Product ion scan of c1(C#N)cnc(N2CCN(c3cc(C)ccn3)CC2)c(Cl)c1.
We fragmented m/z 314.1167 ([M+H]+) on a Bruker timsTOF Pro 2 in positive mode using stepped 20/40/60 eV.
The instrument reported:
Mz = np.array([92.0502, 117.0475, 135.0927, 136.9910, 144.0566, 153.0227, 154.0183, 161.1084, 178.0174, 180.0334, 314.1171])
int = np.array([9, 3, 32, 6, 6, 12, 10, 3, 2, 67, 100])
